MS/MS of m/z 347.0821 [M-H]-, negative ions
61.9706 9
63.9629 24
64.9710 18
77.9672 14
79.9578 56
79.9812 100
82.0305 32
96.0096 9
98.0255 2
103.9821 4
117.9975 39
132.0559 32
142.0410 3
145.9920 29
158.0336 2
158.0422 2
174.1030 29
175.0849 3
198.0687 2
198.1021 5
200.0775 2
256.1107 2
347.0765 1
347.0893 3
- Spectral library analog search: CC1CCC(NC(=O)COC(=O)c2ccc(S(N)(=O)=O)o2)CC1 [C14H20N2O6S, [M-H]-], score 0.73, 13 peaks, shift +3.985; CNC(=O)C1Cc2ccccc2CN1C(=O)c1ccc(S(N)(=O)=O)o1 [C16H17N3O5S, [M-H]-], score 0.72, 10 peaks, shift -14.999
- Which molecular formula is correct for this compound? C15H16N4O4S
- Which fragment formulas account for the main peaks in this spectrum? 174.1030 C10H12N3-; 145.9920 C4H4NO3S-; 132.0559 C7H6N3-; 117.9975 C3H4NO2S-; 82.0305 C4H4NO-; 79.9812 H2NO2S-; 79.9578 O3S-; 63.9629 O2S-
- 2D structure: CCCn1c(NC(=O)c2ccc(S(N)(=O)=O)o2)nc2ccccc21
- Instrument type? Bruker timsTOF Pro 2
- CE: 40 eV
- CCS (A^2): 175.1
